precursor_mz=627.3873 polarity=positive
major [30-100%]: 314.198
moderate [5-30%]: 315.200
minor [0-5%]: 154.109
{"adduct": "[2M+H]+", "formula": "C17H23N5O", "smiles": "Cc1ccc(CCC(=O)NC2CNCC2n2ccnn2)c(C)c1", "instrument": "Bruker timsTOF Pro 2", "collision_energy": "20 eV", "ccs": "238.8"}
